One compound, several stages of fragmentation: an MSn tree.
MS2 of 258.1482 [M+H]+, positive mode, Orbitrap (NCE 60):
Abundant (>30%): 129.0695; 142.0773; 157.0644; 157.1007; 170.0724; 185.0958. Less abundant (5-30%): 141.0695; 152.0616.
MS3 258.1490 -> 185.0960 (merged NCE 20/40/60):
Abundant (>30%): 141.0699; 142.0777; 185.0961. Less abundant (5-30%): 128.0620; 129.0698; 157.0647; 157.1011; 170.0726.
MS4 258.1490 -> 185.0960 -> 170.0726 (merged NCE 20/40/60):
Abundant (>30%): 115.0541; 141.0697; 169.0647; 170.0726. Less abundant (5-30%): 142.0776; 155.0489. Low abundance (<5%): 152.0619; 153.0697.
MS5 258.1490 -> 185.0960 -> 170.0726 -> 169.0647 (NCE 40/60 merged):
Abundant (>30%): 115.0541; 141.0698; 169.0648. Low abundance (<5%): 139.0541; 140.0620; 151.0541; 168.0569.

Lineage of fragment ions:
C16H20NO2+ -(C3H7NO)-> C13H13O+ -(CH3)-> C12H10O+ -(H)-> C12H9O+
State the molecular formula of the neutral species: C16H19NO2. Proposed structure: CCC(=O)NCC=C1CCc2ccc3c(c21)CCO3.
